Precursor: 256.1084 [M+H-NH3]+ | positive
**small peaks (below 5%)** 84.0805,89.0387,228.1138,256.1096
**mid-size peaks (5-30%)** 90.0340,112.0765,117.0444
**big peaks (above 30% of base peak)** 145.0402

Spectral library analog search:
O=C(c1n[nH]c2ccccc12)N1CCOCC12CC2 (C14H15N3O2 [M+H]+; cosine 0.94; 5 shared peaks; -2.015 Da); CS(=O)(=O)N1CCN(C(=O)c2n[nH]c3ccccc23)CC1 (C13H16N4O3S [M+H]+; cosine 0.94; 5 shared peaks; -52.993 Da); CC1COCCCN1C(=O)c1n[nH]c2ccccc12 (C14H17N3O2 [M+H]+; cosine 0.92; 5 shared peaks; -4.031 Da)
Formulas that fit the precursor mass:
C14H16N4O2 (+1.3 ppm), C9H17ClN8 (+4.4 ppm), C9H16F4N4O (+6.1 ppm), C13H20O6 (+6.2 ppm), C11H22F2O3S (+7.0 ppm); 21 CHNOPSFCl formulas within 10 ppm
Based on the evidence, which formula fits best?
C14H16N4O2
Can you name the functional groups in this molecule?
amide, benzene ring, piperidine, pyrazole
Enter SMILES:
NC(=O)C1CCCN(C(=O)c2n[nH]c3ccccc23)C1
MS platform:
Bruker timsTOF Pro 2
Collision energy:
20/40/60 eV combined
CCS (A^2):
151.1
